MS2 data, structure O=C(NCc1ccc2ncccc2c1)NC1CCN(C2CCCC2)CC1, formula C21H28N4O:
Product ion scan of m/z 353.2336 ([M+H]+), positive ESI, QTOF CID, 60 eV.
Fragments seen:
[82.0653, 9] [84.0814, 58] [115.0546, 12] [127.0869, 11] [141.0573, 12] [142.0660, 100] [150.1286, 4] [152.1440, 46] [159.0916, 4] [185.0714, 33] [195.1489, 5]
